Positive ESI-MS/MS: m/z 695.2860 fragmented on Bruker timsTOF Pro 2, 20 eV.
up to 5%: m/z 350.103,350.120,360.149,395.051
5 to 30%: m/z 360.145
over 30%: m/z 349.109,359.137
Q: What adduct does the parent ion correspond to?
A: [2M+Na]+
Q: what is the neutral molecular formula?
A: C20H20N2O3
Q: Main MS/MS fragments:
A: 359.137 C20H20N2NaO3+
